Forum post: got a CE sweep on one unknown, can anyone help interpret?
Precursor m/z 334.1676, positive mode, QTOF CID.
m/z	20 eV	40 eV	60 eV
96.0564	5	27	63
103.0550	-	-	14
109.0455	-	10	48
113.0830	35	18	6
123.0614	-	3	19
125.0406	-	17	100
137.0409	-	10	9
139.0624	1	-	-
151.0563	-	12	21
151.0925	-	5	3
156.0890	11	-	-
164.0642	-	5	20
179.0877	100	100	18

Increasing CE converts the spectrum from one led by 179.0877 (C11H12FO+) to one led by 125.0406 (C7H6FO+).
{"adduct": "[M+H]+", "fragments": "179.0877 C11H12FO+, 151.0563 C9H8FO+, 137.0409 C8H6FO+, 125.0406 C7H6FO+, 123.0614 C8H8F+, 113.0830 C4H9N4+, 109.0455 C7H6F+", "formula": "C16H20FN5O2", "name": "1-(7-fluoro-2,2-dimethyl-3,4-dihydro-2H-1-benzopyran-4-yl)-3-[(1-methyl-1H-1,2,4-triazol-3-yl)methyl]urea", "smiles": "Cn1cnc(CNC(=O)NC2CC(C)(C)Oc3cc(F)ccc32)n1"}
